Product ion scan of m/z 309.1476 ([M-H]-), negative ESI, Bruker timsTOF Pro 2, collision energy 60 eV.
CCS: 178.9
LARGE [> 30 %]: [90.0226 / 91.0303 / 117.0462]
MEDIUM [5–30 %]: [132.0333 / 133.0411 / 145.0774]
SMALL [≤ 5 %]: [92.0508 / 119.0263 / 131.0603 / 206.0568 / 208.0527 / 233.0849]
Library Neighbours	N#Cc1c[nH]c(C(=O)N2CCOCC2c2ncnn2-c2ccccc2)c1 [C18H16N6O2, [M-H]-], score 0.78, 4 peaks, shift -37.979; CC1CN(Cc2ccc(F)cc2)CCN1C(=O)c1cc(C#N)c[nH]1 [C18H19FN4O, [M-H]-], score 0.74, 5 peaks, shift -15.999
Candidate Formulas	C18H21F3O (+1.4 ppm), C13H19FN6O2 (-1.5 ppm), C16H18N6O (+2.2 ppm), C14H28Cl2N2O (-9.6 ppm); 33 CHNOPSFCl formulas within 10 ppm
Formula	C16H18N6O
Fragments	145.0774 C9H9N2-; 133.0411 C7H5N2O-; 132.0333 C5H2N5-; 117.0462 C7H5N2-
Rdbe	11
Smiles	CCCNc1ccccc1NC(=O)c1cnc2c(c1)nnn2C
